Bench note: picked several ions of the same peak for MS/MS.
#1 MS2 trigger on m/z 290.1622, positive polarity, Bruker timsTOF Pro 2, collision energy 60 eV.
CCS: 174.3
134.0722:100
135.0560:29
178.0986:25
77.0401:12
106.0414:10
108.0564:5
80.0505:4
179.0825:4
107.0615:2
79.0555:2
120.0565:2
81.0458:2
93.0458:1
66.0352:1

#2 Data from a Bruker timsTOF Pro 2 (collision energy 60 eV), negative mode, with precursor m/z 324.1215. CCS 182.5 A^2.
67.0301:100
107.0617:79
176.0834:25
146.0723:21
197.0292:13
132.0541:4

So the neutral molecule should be 289.1549 from 290.1622 as [M+H]+, 289.1521 from 324.1215 as [M+Cl]-.
So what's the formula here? C14H19N5O2
Major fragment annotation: from the [M+Cl]- precursor, 176.0834 C9H10N3O-, 146.0723 C8H8N3-, 107.0617 C6H7N2-, 67.0301 C3H3N2-
Proposed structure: c1nccn1CCNC(=O)c1n[nH]c2c1CC(C)OC2C
